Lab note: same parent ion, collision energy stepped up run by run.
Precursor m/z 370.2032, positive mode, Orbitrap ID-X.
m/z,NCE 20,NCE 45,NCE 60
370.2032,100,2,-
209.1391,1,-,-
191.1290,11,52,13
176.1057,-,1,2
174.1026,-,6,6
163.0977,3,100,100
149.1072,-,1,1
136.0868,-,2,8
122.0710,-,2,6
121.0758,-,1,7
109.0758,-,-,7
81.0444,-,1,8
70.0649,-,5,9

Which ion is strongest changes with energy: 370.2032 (C20H25FN5O+) at the low end, 163.0977 (C8H11N4+) at the high end.
- Which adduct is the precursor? [M+H]+
- Peak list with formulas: 191.1290 C10H15N4+, 163.0977 C8H11N4+
- Molecular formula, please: C20H24FN5O
- Please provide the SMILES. Cc1nc(C(=O)N2CCCc3cc(F)ccc32)nc(N2CCC(N)C2)c1C
